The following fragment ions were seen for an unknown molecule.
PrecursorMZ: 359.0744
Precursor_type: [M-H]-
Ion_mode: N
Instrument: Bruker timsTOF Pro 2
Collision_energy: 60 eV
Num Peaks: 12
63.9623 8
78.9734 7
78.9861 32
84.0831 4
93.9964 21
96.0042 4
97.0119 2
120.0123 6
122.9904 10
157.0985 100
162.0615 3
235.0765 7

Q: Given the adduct [M-H]-, what is the neutral mass? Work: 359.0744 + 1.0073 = 360.0817 Da.
Mass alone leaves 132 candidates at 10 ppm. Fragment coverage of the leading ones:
C12H14F2N6O3S +0.2 ppm, 100%
C14H20N2O5S2 +0.9 ppm, 99%
C13H18FN4O3PS -1.2 ppm, 100%
C14H18ClFN4O2S -1.7 ppm, 100%
C16H17N4O2PS +1.9 ppm, 100%
Fragment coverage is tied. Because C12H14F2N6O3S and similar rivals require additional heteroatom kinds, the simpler C14H20N2O5S2 is chosen (+0.9 ppm; RDBE 6).
Given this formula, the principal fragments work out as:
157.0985 C7H13N2O2-, loss of C7H6O3S2
122.9904 C6H3OS-, loss of C8H16N2O4S
93.9964 CH4NO2S-, loss of C13H15NO3S
78.9861 CH3O2S-, loss of C13H16N2O3S
63.9623 O2S-, loss of C14H19N2O3S
The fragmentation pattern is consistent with c1ccc(CC(=O)N(CC(=O)O)C2CCN(S(C)(=O)=O)CC2)s1, formula C14H20N2O5S2.
